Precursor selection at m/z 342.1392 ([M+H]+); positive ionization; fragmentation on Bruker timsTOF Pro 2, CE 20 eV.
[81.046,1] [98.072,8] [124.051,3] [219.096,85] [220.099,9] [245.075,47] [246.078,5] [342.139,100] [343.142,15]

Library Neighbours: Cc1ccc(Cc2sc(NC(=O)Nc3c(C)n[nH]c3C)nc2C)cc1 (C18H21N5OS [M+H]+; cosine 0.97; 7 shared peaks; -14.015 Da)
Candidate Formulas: C8H19F4N5O5 (-0.9 ppm), C12H22F2N3O4P (+1.0 ppm), C17H19N5OS (+2.6 ppm), C11H22Cl2FN7 (+6.3 ppm), C14H29ClNO2PS (-7.6 ppm); 55 CHNOPSFCl formulas within 10 ppm
Formula: C17H19N5OS
Smiles: Cc1ccc(Cc2sc(NC(=O)Nc3c[nH]nc3C)nc2C)cc1
Name: 3-(3-methyl-1H-pyrazol-4-yl)-1-{4-methyl-5-[(4-methylphenyl)methyl]-1,3-thiazol-2-yl}urea
